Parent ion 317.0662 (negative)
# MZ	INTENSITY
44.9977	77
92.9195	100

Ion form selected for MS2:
[M+Cl]-
What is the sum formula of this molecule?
C11H14N4O5
Which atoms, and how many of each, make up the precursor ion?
C11H14ClN4O5-
What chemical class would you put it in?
Nucleosides, nucleotides, and analogues > Purine nucleosides
Which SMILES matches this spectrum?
Cn1cnc2c(ncn2C2OC(CO)C(O)C2O)c1=O
Identified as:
1-Methylinosine
Which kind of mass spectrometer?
Orbitrap ID-X
CE:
60% (normalized)
